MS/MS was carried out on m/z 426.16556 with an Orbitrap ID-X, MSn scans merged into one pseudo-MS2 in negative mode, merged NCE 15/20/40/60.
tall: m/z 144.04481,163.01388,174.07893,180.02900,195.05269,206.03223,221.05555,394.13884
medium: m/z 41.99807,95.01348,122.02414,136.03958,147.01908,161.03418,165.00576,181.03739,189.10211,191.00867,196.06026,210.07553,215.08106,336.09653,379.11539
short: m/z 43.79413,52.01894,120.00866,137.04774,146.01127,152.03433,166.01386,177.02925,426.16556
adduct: [M-H]-
candidate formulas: C13H30ClF3N5O3P (+0.3 ppm), C15H28ClF2N7OS (-1.0 ppm), C14H29N5O8S (-2.0 ppm), C22H25N3O6 (-3.5 ppm); 73 CHNOPSFCl formulas within 5 ppm
formula: C22H25N3O6
fragments: 394.13884 C21H20N3O5-; 221.05555 C10H9N2O4-; 210.07553 C10H12NO4-; 196.06026 C9H10NO4-; 195.05269 C9H9NO4-; 189.10211 C11H13N2O-; 174.07893 C10H10N2O-; 144.04481 C9H6NO-
name: methyl 4,5-dimethoxy-2-({[2-(5-methoxy-1H-indol-3-yl)ethyl]carbamoyl}amino)benzoate
smiles: COC(=O)c1cc(OC)c(OC)cc1NC(=O)NCCc1c[nH]c2ccc(OC)cc12
